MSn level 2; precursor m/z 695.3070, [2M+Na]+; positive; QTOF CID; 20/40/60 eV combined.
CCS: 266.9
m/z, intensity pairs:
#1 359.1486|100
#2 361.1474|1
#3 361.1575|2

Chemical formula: C19H20N4O2. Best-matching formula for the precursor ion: C38H40N8NaO4+.
